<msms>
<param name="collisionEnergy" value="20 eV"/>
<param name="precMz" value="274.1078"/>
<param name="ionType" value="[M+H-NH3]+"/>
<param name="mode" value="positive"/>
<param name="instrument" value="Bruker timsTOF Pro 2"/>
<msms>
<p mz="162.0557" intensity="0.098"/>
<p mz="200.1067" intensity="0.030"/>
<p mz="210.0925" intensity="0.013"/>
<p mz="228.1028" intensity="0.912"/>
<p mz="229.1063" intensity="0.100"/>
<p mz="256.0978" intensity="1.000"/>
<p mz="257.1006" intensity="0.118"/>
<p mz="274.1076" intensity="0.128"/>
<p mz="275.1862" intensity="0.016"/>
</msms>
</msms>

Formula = C15H18N2O4
Fragments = 256.0978 C15H14NO3+; 228.1028 C14H14NO2+; 162.0557 C9H8NO2+
Rdbe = 8
Groups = carboxylic acid, amide, benzene ring
Smiles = NC(=O)c1ccccc1NC(=O)CC1(C(=O)O)CCCC1
